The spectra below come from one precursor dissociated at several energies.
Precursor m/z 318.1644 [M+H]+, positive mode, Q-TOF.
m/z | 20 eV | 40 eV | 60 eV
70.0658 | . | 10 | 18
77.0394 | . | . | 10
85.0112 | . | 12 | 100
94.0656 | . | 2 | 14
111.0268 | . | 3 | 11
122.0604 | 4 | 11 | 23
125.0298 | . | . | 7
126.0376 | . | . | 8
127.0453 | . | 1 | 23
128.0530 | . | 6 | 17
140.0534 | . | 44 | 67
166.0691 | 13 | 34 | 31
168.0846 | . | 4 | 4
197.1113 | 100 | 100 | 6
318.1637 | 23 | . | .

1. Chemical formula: C17H23N3OS
2. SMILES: CCc1nc2c(s1)C(N(C)C(=O)c1[nH]c(C)cc1C)CCC2
